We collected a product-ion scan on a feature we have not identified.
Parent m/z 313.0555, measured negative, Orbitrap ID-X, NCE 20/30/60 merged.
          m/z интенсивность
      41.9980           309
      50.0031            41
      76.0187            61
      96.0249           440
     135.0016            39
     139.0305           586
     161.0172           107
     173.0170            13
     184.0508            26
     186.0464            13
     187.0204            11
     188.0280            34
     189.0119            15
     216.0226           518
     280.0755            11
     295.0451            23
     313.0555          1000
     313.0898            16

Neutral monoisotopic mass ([M-H]-): 313.0555 + 1.0073 = 314.0628 Da
Mass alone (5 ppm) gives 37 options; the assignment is C15H11FN4OS, error -3.1 ppm, RDBE 12.
Product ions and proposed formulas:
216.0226 C10H6N3OS-, loss of C5H4FN
161.0172 C8H5N2S-, loss of C7H5FN2O
96.0249 C5H3FN-, loss of C10H7N3OS
76.0187 C5H2N-, loss of C10H8FN3OS
41.9980 CNO-, loss of C14H10FN3S; cyanate
Each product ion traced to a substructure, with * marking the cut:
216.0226 *C(=O)NCc1nccnc1-c1ccsc1
161.0172 *c1nccnc1-c1ccsc1
96.0249 *c1cncc(F)c1
76.0187 *c1cncc(*)c1
Structure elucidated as O=C(NCc1nccnc1-c1ccsc1)c1cncc(F)c1; its formula is C15H11FN4OS.
